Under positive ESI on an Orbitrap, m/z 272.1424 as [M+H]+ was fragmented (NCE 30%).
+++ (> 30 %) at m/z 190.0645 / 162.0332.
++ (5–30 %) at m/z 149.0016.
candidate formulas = C12H21N3O2S (-1.2 ppm), C9H19F2N3O4 (+2.8 ppm), C12H18F5N (-3.0 ppm), C20H17N (-3.6 ppm), C14H22ClNO2 (+4.5 ppm); 9 CHNOPSFCl formulas within 5 ppm
formula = C12H21N3O2S
smiles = CCn1cncc1S(=O)(=O)N(C)C1(C)CCCC1
